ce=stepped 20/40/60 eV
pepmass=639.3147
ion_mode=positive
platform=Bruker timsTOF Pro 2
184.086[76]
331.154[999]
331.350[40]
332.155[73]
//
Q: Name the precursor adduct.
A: [2M+Na]+
Q: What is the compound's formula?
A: C18H20N4O
Q: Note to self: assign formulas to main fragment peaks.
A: 331.154 C18H20N4NaO+
Q: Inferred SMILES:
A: CC(NC(=O)NCCc1cn2ccccc2n1)c1ccccc1
